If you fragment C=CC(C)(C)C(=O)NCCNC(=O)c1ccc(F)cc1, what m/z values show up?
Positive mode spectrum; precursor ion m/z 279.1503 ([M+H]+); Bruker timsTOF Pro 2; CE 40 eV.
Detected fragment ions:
small [below 5%]: m/z 75.0229 139.1229 165.0829
medium [5-30%]: m/z 69.0698 95.0295 140.1075
large [above 30% of base peak]: m/z 123.0245 166.0670
Ion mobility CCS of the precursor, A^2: 167.9
